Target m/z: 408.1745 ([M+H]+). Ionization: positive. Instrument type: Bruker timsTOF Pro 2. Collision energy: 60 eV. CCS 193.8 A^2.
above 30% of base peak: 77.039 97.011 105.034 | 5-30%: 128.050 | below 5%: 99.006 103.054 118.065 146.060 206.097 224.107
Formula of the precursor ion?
C23H26N3O2S+
Which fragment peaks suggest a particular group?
105.034 = benzoyl, 77.039 = phenyl
What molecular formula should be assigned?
C23H25N3O2S
SMILES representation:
C(NC(=O)CN(C)C(C)c1cccc(NC(=O)c2ccccc2)c1)c1cccs1
